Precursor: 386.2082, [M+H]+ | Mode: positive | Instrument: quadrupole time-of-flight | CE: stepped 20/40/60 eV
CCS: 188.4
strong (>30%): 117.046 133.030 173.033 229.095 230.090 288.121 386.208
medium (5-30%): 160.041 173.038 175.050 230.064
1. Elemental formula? C21H27N3O4
2. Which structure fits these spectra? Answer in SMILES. CC(C)(C)c1noc(-c2ccccc2C(=O)N2CCCC(CCC(=O)O)C2)n1
3. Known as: 3-{1-[2-(3-tert-butyl-1,2,4-oxadiazol-5-yl)benzoyl]piperidin-3-yl}propanoic acid
